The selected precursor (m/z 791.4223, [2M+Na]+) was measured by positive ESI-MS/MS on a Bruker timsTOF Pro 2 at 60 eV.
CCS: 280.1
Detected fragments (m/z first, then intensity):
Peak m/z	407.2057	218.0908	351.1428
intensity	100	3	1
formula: C21H28N4O3
smiles: CNC(=O)C1CCCN(C(=O)c2nn(-c3ccccc3)cc2OCC(C)C)C1
